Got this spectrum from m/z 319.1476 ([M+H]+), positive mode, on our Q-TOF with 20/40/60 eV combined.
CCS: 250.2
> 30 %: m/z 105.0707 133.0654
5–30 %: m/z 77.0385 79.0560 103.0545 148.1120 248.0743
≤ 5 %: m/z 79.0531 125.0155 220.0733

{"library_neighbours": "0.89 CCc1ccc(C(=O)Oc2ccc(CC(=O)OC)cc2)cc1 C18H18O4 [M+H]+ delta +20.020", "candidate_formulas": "C17H22N2O2S (+0.4 ppm), C9H24ClFN6OS (-0.5 ppm), C18H23O3P (+5.8 ppm), C14H24Cl2N4 (+7.9 ppm), C14H23ClF4O (+9.3 ppm); 46 CHNOPSFCl formulas within 10 ppm", "formula": "C17H22N2O2S", "fragments": "248.0743 C13H14NO2S+, 148.1120 C10H14N+, 133.0654 C9H9O+, 105.0707 C8H9+, 103.0545 C8H7+, 77.0385 C6H5+", "smiles": "O=C(c1ccc(C)c(C)c1)N1CSCC1C(=O)N1CCCC1"}
